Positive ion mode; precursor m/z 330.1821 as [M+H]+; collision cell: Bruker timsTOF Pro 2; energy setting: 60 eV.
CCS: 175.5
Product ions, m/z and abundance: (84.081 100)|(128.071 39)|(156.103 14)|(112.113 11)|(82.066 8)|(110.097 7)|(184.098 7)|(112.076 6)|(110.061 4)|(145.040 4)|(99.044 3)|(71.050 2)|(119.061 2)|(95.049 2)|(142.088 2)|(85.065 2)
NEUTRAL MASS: 329.1739
PRECURSOR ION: C18H24N3O3+
FRAGMENTS: 156.103 C8H14NO2+; 128.071 C6H10NO2+; 112.113 C7H14N+; 84.081 C5H10N+; 82.066 C5H8N+
DIAGNOSTIC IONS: 84.081 = tetrahydropyridinium (piperidine type)
FORMULA: C18H23N3O3
RDBE: 9
GROUPS: ester; amide; benzene ring; piperidine; imidazole
SMILES: CCOC(=O)C1CCCN(C(=O)CCn2cnc3ccccc32)C1
NAME: ethyl (3S)-1-[3-(1H-1,3-benzodiazol-1-yl)propanoyl]piperidine-3-carboxylate
